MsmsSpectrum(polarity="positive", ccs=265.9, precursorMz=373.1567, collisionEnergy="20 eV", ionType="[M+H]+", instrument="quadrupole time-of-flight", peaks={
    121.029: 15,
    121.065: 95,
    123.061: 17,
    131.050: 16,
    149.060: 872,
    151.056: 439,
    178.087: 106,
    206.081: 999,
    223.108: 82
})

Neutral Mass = 372.1485
Formula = C20H21FN2O4
Precursor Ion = C20H22FN2O4+
Fragments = 206.081 C11H12NO3+; 151.056 C9H8FO+; 149.060 C9H9O2+
Smiles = CCOc1ccccc1C(=O)NCC(=O)NC1CCOc2c(F)cccc21
